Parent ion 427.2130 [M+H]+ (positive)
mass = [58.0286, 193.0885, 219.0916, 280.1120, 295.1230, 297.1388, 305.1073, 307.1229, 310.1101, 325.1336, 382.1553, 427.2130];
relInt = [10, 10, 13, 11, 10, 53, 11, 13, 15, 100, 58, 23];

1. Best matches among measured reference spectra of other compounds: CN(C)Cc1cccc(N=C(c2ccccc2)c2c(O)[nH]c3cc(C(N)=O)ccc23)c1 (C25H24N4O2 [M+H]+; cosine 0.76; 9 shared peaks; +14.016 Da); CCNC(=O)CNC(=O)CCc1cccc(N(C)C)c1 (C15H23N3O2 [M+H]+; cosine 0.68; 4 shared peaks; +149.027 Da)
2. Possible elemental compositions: C26H26N4O2 (+0.3 ppm), C26H34OS2 (+1.4 ppm), C25H30O6 (+3.5 ppm); 60 CHNOPSFCl formulas within 5 ppm
3. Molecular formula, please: C26H26N4O2
4. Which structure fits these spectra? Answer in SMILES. CNC(=O)c1ccc2c(C(=Nc3cccc(CN(C)C)c3)c3ccccc3)c(O)[nH]c2c1
5. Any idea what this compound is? MEK inhibitor
6. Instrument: Orbitrap ID-X, MSn scans merged into one pseudo-MS2
7. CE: merged NCE 20/30/40/60
